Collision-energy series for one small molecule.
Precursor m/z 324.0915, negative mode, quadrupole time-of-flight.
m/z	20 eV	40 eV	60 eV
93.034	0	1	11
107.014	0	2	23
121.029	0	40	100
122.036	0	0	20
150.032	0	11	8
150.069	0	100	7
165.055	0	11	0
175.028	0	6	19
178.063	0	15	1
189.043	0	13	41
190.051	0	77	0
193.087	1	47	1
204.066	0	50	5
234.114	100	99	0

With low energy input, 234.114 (C13H16NO3-) is the prominent product ion; with high energy input, 121.029 (C7H5O2-) is.
Adduct	[M-H]-
Fragments	234.114 C13H16NO3-; 204.066 C11H10NO3-; 190.051 C10H8NO3-; 189.043 C10H7NO3-; 178.063 C10H10O3-; 175.028 C9H5NO3-; 165.055 C9H9O3-; 150.069 C9H10O2-
Formula	C15H19NO5S
Smiles	CCOc1cc(C(=O)NC2(C(=O)O)CCSC2)ccc1OC
